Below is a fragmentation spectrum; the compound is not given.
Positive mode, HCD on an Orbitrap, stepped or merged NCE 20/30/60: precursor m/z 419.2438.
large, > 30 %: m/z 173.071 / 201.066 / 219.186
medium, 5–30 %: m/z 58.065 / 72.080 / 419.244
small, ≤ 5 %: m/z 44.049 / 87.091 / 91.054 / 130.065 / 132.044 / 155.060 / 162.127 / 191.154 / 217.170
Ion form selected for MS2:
[M+H]+
Fragment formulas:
219.186 C14H23N2+, 201.066 C11H9N2O2+, 173.071 C10H9N2O+, 72.080 C4H10N+, 58.065 C3H8N+
Formula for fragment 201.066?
C11H9N2O2+
How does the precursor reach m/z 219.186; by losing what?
C11H8N2O2
Characteristic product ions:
91.054 = benzyl/tropylium
Candidate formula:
C25H30N4O2
In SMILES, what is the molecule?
O=C(CCc1nc2ccccc2c(=O)[nH]1)N1CCCN(CCCc2ccccc2)CC1
